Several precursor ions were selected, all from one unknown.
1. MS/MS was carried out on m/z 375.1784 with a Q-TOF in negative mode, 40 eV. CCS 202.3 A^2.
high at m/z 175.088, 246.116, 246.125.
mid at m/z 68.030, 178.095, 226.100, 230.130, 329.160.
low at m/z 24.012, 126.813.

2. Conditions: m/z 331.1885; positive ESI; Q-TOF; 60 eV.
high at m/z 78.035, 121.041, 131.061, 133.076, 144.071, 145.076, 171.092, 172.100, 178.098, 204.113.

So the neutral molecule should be 330.1802 from 375.1784 as [M+HCOO]-, 330.1812 from 331.1885 as [M+H]+.
Question: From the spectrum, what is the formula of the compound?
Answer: C16H22N6O2
Question: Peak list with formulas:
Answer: from the [M+H]+ precursor, 172.100 C11H12N2+, 171.092 C11H11N2+, 131.061 C8H7N2+, 121.041 C6H5N2O+, 78.035 C5H4N+
Question: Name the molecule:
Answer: N-ethyl-6-{3-hydroxy-3-[(1H-1,2,3-triazol-1-yl)methyl]piperidin-1-yl}pyridine-3-carboxamide
Question: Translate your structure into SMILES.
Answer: CCNC(=O)c1ccc(N2CCCC(O)(Cn3ccnn3)C2)nc1
